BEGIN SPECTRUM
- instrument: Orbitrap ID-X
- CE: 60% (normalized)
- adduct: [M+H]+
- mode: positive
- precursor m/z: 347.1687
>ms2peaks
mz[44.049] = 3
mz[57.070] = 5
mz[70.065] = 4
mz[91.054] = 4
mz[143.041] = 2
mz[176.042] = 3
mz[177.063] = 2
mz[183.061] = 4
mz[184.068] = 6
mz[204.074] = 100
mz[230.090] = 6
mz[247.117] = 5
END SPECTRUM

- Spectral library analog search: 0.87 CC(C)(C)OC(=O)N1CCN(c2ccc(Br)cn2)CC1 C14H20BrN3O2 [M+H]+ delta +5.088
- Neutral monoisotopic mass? 346.1617
- What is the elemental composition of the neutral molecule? C15H21F3N4O2
- Ion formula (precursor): C15H22F3N4O2+
- Major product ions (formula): 247.117 C10H14F3N4+; 230.090 C10H11F3N3+; 204.074 C8H9F3N3+; 184.068 C8H8F2N3+; 70.065 C4H8N+; 57.070 C4H9+
- Any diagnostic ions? 57.070 = butyl cation
- Contained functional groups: carbamate; piperazine; pyrimidine; trifluoromethyl
- Inferred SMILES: Cc1cc(C(F)(F)F)nc(N2CCN(C(=O)OC(C)(C)C)CC2)n1
